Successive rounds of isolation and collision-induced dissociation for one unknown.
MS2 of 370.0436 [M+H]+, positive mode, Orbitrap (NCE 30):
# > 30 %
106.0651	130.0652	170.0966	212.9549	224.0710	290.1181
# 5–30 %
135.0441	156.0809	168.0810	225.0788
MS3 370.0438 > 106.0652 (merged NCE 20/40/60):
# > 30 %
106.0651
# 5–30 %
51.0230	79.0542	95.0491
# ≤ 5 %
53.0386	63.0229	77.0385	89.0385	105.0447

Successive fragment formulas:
C19H17BrNO2+ -(C12H9BrO2)-> C7H8N+
Q: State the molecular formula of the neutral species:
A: C19H16BrNO2
Q: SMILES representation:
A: Brc1cc2c(cc1C1Nc3ccccc3C3C=CCC31)OCO2
